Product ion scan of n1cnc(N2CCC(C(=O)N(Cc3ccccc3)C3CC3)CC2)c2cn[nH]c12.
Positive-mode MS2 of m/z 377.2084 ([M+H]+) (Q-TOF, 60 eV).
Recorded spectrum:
strong (>30%): 91.0546 [C7H7+] 120.0435 148.0624 [C6H6N5+] 149.0699 160.0625 [C7H6N5+] 161.0699 174.0779 [C8H8N5+] 202.1095 [C10H12N5+]
